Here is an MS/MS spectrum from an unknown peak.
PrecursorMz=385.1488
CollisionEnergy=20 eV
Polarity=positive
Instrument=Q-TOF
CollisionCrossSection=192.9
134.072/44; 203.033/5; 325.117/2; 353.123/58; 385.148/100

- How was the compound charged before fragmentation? [M+H]+
- Assigned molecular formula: C17H19F3N4O3
- Proposed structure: c1cc(C(=O)NC2CCc3nc(COC)nn3C2)cc(C)c1OC(F)(F)F
